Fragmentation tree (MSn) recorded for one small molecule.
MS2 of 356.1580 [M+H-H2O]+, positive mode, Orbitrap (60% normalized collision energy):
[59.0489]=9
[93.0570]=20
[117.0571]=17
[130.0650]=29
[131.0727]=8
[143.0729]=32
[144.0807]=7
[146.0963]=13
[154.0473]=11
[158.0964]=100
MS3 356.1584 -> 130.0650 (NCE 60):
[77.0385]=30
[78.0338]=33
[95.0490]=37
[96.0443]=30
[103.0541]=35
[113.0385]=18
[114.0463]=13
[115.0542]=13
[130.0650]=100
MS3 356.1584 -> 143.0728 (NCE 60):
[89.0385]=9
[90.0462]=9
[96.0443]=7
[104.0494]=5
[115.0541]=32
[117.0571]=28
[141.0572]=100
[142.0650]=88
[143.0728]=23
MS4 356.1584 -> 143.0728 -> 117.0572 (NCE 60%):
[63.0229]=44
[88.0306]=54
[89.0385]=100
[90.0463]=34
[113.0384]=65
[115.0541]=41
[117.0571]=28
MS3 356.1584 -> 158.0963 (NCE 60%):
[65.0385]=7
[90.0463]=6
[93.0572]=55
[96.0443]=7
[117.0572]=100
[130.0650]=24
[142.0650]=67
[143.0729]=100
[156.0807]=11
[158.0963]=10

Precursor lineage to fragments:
C17H21F3N3O2+ -(C8H13F3N2O2)-> C9H8N+
C17H21F3N3O2+ -(C7H12F3N2O2)-> C10H9N+ -(C2H2)-> C8H7N+
C17H21F3N3O2+ -(C6H9F3N2O2)-> C11H12N+
- What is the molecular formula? C17H22F3N3O3
- Identify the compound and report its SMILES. C1CC(O)(Cc2ccccn2)CCN1C(=O)C(C)(C)NC(=O)C(F)(F)F
